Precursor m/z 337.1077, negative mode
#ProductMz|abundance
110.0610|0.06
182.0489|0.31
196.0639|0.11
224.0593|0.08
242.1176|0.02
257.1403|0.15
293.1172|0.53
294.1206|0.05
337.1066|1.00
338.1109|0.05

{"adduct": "[M-H]-", "neutral_mass": "338.1146", "formula": "C15H19ClN4O3", "smiles": "CC(NC(=O)c1nc(N2CCCC2)ncc1Cl)(C(=O)O)C1CC1", "instrument": "Bruker timsTOF Pro 2", "collision_energy": "20/40/60 eV combined", "ccs": "184.8"}
